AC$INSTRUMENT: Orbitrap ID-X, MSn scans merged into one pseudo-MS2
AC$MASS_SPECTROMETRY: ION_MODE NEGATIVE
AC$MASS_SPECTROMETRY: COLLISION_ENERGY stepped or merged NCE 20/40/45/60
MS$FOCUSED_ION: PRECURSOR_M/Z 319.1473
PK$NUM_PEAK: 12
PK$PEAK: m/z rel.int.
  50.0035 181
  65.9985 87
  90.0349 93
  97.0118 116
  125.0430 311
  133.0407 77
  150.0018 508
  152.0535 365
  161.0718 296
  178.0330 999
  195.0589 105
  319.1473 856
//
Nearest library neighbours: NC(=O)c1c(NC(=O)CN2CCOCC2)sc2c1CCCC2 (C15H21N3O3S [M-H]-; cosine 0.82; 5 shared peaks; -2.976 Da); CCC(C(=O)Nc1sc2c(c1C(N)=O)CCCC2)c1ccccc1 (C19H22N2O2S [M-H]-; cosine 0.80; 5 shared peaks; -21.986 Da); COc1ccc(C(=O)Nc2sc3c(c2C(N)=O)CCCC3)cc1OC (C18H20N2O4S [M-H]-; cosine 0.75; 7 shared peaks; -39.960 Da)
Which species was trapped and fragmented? [M-H]-
Neutral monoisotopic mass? 320.1558
MolecularFormula: C17H24N2O2S
What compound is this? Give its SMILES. NC(=O)c1c(NC(=O)CCC2CCCC2)sc2c1CCCC2
